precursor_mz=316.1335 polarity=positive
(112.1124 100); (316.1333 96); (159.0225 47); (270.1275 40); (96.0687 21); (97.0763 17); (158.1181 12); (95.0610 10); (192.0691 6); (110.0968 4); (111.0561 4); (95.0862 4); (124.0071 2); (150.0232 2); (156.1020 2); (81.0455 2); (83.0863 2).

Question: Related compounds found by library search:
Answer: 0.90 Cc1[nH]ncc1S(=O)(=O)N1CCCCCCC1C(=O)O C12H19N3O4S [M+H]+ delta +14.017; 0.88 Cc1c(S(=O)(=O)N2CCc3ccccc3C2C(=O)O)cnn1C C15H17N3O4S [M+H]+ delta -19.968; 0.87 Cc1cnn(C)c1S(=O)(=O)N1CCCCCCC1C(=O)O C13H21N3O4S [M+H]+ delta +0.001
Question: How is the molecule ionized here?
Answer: [M+H]+
Question: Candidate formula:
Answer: C13H21N3O4S
Question: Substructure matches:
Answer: carboxylic acid; sulfonamide; pyrazole
Question: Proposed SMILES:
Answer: n1[nH]c(C)c(S(=O)(=O)N2CCCCCCC2C(=O)O)c1C
Question: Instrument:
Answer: Bruker timsTOF Pro 2
Question: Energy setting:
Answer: 20/40/60 eV combined
Question: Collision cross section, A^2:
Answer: 171.4
